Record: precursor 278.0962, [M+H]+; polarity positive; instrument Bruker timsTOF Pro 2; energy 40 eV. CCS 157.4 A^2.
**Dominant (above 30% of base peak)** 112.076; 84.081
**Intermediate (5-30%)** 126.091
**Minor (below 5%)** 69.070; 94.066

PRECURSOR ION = C13H16N3O2S+
FRAGMENTS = 126.091 C7H12NO+; 112.076 C6H10NO+; 84.081 C5H10N+; 69.070 C5H9+
DIAGNOSTIC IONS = 84.081 = tetrahydropyridinium (piperidine type)
FORMULA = C13H15N3O2S
NAME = 1-{3-[3-(thiophen-3-yl)-1,2,4-oxadiazol-5-yl]piperidin-1-yl}ethan-1-one
SMILES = n1oc(C2CCCN(C(C)=O)C2)nc1-c1ccsc1
